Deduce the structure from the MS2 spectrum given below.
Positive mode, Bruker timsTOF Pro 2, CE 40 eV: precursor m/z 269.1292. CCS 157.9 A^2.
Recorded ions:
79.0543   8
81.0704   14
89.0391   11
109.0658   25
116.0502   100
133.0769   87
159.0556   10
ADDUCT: [M+H]+
FORMULA: C16H16N2O2
GROUPS: imide; nitrile; benzene ring
SMILES: N#Cc1ccccc1CN1C(=O)CC2(CCCC2)C1=O
NAME: 2-({1,3-dioxo-2-azaspiro[4.4]nonan-2-yl}methyl)benzonitrile
